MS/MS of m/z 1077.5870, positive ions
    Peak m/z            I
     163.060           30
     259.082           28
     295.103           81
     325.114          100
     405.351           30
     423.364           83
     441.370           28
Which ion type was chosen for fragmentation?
[M+H]+
Neutral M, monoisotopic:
1076.5767
Formula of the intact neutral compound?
C53H88O22
Moieties:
alcohol, glycoside
What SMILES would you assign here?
CC1(C)CCC2(COC3OC(CO)C(O)C(O)C3O)C(O)CC3(C)C(=CCC4C5(C)CCC(OC6OC(COC7OC(COC8OCC(O)C(O)C8O)C(O)C(O)C7O)C(O)C(O)C6O)C(C)(C)C5CCC43C)C2C1
Instrument:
Orbitrap ID-X
Energy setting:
NCE 15%
